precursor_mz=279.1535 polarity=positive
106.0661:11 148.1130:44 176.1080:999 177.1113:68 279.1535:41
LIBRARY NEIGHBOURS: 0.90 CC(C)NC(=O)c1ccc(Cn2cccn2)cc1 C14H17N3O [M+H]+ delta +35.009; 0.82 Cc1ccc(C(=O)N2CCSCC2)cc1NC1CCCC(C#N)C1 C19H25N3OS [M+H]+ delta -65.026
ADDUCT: [M+H]+
CANDIDATE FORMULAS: C14H27ClOS (-3.2 ppm), C15H22N2OS (+3.4 ppm), C11H22N2O6 (-5.6 ppm), C12H20F2N2O3 (+7.3 ppm); 18 CHNOPSFCl formulas within 10 ppm
FORMULA: C15H22N2OS
SMILES: Cc1ccc(C(=O)N2CCSCC2)cc1NC(C)C
INSTRUMENT: Bruker timsTOF Pro 2
COLLISION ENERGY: 20 eV
CCS: 170.7
